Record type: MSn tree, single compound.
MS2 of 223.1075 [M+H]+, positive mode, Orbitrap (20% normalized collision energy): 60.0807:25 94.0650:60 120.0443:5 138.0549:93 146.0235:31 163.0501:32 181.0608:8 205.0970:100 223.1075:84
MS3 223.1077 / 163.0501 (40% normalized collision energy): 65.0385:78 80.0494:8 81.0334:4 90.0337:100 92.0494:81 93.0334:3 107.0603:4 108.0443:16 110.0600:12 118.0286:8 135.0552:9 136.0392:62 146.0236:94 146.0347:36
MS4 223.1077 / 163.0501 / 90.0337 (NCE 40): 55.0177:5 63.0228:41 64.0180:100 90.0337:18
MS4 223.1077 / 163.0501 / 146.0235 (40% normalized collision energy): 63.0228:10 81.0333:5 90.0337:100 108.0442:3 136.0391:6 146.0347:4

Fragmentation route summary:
C11H15N2O3+, minus C3H8O gives C8H7N2O2+, minus C2H3NO2 gives C6H4N+
C11H15N2O3+, minus C3H8O gives C8H7N2O2+, minus H3N gives C8H4NO2+
FORMULA	C11H14N2O3
SMILES	CC(C)NC(=O)Nc1cccc(C(=O)O)c1
